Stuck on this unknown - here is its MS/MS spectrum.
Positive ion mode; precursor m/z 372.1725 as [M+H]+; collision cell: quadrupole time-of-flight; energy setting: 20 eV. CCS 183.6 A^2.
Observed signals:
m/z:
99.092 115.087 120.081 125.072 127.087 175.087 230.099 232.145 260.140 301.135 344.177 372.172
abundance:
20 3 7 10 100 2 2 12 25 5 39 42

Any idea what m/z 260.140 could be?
C14H18N3O2+
Write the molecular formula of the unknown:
C20H22FN3O3
Structural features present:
amide, lactam, tertiary amine, benzene ring, piperazine, aryl fluoride
Candidate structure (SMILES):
CN1CCN(CC(=O)Nc2cccc(COc3cccc(F)c3)c2)CC1=O
